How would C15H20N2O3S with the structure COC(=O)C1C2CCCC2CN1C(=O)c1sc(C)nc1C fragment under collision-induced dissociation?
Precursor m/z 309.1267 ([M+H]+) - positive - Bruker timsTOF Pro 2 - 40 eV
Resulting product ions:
140.0171 100 C6H6NOS+
168.1027 49 C9H14NO2+
110.0970 30 C7H12N+
309.1273 27 C15H21N2O3S+
112.0220 22 C5H6NS+
249.1077 8 C13H17N2OS+
114.0380 7 C5H8NS+
170.1183 6 C9H16NO2+
70.9956 6
124.1125 6 C8H14N+
208.0800 5 C11H14NOS+
81.0703 5 C6H9+
Collision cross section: 173.3
